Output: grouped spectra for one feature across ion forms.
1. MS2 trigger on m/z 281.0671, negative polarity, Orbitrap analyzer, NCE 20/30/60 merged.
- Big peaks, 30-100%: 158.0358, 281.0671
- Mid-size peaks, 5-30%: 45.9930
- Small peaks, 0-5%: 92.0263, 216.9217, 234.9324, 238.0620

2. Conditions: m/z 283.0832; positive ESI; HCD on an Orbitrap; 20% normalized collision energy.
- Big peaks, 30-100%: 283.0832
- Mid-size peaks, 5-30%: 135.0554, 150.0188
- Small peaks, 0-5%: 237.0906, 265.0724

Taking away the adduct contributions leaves 282.0744 from 281.0671 as [M-H]-; 282.0759 from 283.0832 as [M+H]+.
formula: C14H10N4O3
fragments: from the [M-H]- precursor, 158.0358 C8H4N3O-, 45.9930 NO2-
class: Benzimidazoles
smiles: O=C(Nc1nc2ccccc2[nH]1)c1cccc([N+](=O)[O-])c1
